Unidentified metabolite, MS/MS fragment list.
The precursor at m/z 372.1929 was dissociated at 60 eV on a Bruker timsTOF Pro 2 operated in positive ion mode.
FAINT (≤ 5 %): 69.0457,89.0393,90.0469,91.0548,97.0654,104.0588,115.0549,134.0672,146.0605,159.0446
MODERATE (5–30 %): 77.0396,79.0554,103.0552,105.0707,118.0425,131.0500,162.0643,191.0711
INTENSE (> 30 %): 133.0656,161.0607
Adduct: [M+H]+
Formula: C20H25N3O4
Smiles: C1C(Cn2ccnc2)CC(O)C1NC(=O)c1cccc(C2(OC)COC2)c1
